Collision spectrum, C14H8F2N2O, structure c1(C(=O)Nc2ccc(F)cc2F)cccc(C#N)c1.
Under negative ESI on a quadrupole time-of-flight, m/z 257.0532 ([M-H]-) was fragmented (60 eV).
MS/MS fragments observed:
87.0116 (62, C6HN-), 89.0030 (41), 102.0353 (12, C7H4N-), 116.0146 (54, C7H2NO-), 136.0210 (59, C7H3FNO-), 138.0353 (100), 166.0296 (40), 189.0458 (62, C13H5N2-)
